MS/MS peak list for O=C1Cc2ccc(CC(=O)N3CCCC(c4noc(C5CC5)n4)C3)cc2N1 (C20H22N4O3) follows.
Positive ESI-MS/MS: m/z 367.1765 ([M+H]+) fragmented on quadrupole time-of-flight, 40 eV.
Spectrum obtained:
194.129,999 C10H16N3O+
126.103,976 C6H12N3+
146.061,653 C9H8NO+
109.077,115 C6H9N2+
127.087,73
165.103,63 C9H13N2O+
84.081,24 C5H10N+
69.034,21 C4H5O+
CCS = 185.9
